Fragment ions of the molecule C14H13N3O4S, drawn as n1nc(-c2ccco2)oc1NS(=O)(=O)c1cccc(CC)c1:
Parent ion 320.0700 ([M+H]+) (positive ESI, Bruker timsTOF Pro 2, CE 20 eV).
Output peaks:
s (over 30%): m/z 105.070 / 169.032 / 320.071
m (5 to 30%): m/z 133.077 / 151.038
w (up to 5%): m/z 77.040 / 79.055 / 103.055 / 123.081
Ion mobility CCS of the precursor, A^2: 172.6
